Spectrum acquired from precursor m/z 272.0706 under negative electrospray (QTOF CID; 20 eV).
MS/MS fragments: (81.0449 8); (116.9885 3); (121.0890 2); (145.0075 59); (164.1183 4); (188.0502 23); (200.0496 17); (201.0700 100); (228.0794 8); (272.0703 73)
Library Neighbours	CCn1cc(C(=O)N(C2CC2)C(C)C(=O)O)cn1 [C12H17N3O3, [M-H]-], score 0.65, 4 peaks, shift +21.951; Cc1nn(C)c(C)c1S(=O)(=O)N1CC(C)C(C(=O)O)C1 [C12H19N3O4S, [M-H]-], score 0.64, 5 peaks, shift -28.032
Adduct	[M-H]-
Formula	C10H15N3O4S
Smiles	CCN(C1(C(=O)O)CC1)S(=O)(=O)c1cnn(C)c1
